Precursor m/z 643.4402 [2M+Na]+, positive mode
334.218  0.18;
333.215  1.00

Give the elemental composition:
C17H30N2O3
Composition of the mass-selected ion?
C34H60N4NaO6+
Assign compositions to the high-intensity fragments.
333.215 C17H30N2NaO3+
Instrument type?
Bruker timsTOF Pro 2
Energy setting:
40 eV
Collision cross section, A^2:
273.5
